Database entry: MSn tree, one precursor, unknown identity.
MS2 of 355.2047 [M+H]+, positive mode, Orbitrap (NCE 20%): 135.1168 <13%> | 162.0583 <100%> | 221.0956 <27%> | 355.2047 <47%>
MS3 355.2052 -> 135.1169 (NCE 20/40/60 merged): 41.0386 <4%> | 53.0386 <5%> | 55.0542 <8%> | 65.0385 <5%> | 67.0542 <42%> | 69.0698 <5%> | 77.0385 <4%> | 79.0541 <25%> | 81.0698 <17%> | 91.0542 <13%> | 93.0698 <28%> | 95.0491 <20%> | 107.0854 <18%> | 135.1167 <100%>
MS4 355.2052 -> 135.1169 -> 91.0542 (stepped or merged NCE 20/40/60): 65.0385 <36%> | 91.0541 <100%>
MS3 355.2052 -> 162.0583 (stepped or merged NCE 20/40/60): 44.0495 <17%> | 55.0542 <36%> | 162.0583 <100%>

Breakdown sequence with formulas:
C18H31N2O3S+ -(C8H16N2O3S)-> C10H15+ -(C3H8)-> C7H7+
C18H31N2O3S+ -(C12H19NO)-> C6H12NO2S+
1. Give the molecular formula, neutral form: C18H30N2O3S
2. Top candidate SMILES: CN(CC(=O)N(C)C1C2CC3CC(C2)CC1C3)C1CCS(=O)(=O)C1
